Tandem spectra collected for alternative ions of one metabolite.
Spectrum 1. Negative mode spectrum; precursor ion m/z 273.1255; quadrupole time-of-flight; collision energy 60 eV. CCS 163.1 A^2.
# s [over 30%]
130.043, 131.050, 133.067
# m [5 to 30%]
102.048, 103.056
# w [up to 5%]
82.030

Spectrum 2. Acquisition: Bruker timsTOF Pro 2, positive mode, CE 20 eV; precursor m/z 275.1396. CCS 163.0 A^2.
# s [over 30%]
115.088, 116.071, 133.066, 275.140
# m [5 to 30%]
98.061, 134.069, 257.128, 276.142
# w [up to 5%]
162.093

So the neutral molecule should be 274.1328 from 273.1255 as [M-H]-, 274.1323 from 275.1396 as [M+H]+.
1. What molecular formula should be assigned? C15H18N2O3
2. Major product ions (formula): from the [M-H]- precursor, 133.067 C9H9O-, 131.050 C9H7O-, 130.043 C9H6O-, 103.056 C8H7-, 102.048 C8H6-
3. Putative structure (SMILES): NC(=O)CC1CN(C(=O)C2CCc3cccc(O)c32)C1
